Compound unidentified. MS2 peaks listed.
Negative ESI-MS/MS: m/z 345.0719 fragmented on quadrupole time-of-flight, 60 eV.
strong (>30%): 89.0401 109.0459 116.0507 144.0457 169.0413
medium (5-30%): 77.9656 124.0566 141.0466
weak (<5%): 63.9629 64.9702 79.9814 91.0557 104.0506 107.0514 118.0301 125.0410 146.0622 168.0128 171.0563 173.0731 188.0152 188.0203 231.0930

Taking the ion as [M-H]-, the neutral mass is 345.0719 + 1.0073 = 346.0792 Da.
Only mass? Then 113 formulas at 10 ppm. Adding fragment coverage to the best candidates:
C15H9F3N6O +0.5 ppm, 95%
C8H17F2N6O3PS +0.9 ppm, 99%
C17H15FN2O3S +1.3 ppm, 100%
C17H13ClF2N4 -1.5 ppm, 95%
C14H16F2N2O4S -2.0 ppm, 100%
The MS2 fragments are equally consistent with C17H15FN2O3S and with C14H16F2N2O4S; C17H15FN2O3S is the formula (+1.3 ppm, RDBE 11).
How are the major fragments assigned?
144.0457 C9H6NO-, loss of C8H8FNO2S
116.0507 C8H6N-, loss of C9H8FNO3S
109.0459 C7H6F-, loss of C10H8N2O3S
89.0401 C7H5-, loss of C10H9FN2O3S
77.9656 NO2S-, loss of C17H14FNO
Substructures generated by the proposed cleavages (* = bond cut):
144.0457 *c1cc(=O)[nH]c2ccccc12
109.0459 *c1cc(C)ccc1F
89.0401 *c1ccc(C)cc1*
77.9656 *NS(*)(=O)=O
These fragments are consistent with 2-fluoro-5-methyl-N-[(2-oxo-1,2-dihydroquinolin-4-yl)methyl]benzene-1-sulfonamide, C17H15FN2O3S (O=c1cc(CNS(=O)(=O)c2cc(C)ccc2F)c2ccccc2[nH]1).
